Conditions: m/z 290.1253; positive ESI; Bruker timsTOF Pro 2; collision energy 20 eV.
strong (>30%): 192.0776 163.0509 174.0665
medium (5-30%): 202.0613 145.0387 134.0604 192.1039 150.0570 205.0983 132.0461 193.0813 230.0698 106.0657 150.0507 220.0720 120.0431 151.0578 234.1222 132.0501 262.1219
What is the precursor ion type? [M+H]+. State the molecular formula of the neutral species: C13H15N5O3. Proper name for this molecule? propyl 4-[2-(1H-1,2,3,4-tetrazol-1-yl)acetamido]benzoate. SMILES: CCCOC(=O)c1ccc(NC(=O)Cn2cnnn2)cc1.
